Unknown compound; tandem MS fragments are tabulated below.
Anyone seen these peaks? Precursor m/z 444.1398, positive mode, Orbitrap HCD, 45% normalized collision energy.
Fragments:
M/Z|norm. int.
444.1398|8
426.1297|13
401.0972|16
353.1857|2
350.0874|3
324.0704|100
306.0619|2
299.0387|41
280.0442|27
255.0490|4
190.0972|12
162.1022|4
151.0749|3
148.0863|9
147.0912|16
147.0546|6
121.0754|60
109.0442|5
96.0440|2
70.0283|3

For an [M+H]+ ion, the uncharged species has mass 444.1398 - 1.0073 = 443.1325 Da.
Mass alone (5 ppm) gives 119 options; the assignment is C20H16F3N7O2, error +1.7 ppm, RDBE 15.
Which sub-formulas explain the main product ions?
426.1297 C20H15F3N7O+, loss of water (H2O)
401.0972 C18H12F3N6O2+, loss of C2H5N
324.0704 C13H9F3N5O2+, loss of C7H8N2
299.0387 C14H5F2N4O2+, loss of C6H12FN3
280.0442 C11H5F3N5O+, loss of C9H12N2O
190.0972 C10H12N3O+, loss of C10H5F3N4O
162.1022 C9H12N3+, loss of C11H5F3N4O2
The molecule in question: 1-[5-(FURAN-2-YL)-7-(TRIFLUOROMETHYL)-[1,2,4]TRIAZOLO[1,5-A]PYRIMIDINE-2-CARBONYL]-4-(PYRIDIN-2-YL)PIPERAZINE (C20H16F3N7O2), SMILES O=C(c1nc2nc(-c3ccco3)cc(C(F)(F)F)n2n1)N1CCN(c2ccccn2)CC1.
